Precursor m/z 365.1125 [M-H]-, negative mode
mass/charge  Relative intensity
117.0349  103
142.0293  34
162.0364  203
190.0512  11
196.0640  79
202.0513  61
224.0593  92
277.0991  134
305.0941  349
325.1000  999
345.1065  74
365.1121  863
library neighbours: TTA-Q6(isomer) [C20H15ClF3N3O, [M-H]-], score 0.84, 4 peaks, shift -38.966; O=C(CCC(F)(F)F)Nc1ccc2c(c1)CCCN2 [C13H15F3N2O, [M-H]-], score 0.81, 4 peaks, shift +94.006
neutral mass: 366.1191
formula: C18H17F3N2O3
fragments: 345.1065 C18H15F2N2O3-, 325.1000 C18H14FN2O3-, 305.0941 C18H13N2O3-, 202.0513 C11H8NO3-, 196.0640 C12H8N2O-, 162.0364 C9H5FNO-, 117.0349 C8H5O-
smiles: O=C(NC(c1ccccc1)C(F)(F)F)C1CC(=O)N(Cc2ccco2)C1
instrument: Bruker timsTOF Pro 2
collision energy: 20 eV
ccs: 183.1
